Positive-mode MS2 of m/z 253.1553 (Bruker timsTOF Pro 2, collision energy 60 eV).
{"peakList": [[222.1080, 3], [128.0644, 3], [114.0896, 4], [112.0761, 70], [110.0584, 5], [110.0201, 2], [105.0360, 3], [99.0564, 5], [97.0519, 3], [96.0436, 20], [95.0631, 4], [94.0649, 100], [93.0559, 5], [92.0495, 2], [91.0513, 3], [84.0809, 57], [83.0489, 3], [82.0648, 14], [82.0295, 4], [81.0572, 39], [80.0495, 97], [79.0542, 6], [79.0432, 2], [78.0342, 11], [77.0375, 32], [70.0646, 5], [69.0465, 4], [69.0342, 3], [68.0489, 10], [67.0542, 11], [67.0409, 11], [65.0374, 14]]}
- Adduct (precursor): [M+H]+
- Deduce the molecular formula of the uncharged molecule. C13H20N2O3
- Can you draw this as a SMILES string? CN1CCC(C(=O)N2CC(O)(C3CC3)C2)CC1=O
